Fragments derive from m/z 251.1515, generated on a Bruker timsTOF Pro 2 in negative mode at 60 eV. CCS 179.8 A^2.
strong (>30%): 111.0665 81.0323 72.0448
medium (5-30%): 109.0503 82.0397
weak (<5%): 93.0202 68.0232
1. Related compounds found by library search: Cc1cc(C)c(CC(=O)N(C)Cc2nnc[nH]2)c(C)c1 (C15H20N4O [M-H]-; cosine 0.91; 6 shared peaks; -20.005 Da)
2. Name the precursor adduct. [M-H]-
3. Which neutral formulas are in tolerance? C12H20N4O2 (+0.6 ppm), C9H21FN4O3 (-3.9 ppm), C11H24O6 (+5.9 ppm), C11H25ClN2O2 (-6.7 ppm); 6 CHNOPSFCl formulas within 10 ppm
4. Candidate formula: C12H20N4O2
5. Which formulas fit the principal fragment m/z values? 111.0665 C4H7N4-, 109.0503 C4H5N4-, 72.0448 C3H6NO-
6. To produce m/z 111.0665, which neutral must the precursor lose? C8H12O2
7. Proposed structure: CN(Cc1nnc[nH]1)C(=O)CC1(O)CCCCC1
